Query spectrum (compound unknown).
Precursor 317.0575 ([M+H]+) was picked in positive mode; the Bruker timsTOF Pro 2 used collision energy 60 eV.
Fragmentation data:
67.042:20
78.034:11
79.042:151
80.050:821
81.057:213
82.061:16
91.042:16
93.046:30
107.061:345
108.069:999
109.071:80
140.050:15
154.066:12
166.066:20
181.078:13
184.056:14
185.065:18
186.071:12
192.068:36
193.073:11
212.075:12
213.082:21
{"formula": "C13H11F3N2O2S", "smiles": "Cc1ccncc1NS(=O)(=O)c1ccccc1C(F)(F)F"}
